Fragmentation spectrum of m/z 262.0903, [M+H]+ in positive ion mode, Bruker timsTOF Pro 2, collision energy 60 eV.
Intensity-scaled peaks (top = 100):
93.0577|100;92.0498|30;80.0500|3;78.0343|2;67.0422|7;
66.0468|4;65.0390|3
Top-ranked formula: C14H15NO2S. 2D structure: Cc1ccc(C)c(S(=O)(=O)Cc2ccncc2)c1.
